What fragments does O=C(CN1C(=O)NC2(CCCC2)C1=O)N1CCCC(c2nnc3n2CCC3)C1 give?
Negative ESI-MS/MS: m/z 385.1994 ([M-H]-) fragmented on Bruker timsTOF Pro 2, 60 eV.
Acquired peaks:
Strong [>30%]: m/z 80.0506 [C5H6N-] 106.0668 [C7H8N-] 122.0714 [C6H8N3-] 150.0556 [C8H8NO2-] 167.0823 [C8H11N2O2-]
Medium [5-30%]: m/z 94.0306 [C5H4NO-] 104.0496 [C7H6N-] 110.0606 [C6H8NO-] 122.0616 [C7H8NO-] 136.0861 [C7H10N3-] 153.0664 [C7H9N2O2-] 162.1017 [C9H12N3-]
CCS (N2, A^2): 189.5
